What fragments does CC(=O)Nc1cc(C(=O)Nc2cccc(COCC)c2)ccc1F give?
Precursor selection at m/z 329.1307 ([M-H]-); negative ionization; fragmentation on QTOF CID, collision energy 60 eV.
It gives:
intense (above 30% of base peak): 89.0267, 90.0354, 118.0299, 131.0378, 132.0457 | moderate (5-30%): 88.0188, 102.0350, 105.0578, 106.0667, 110.0414, 150.0927, 152.0517
CCS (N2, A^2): 186.5
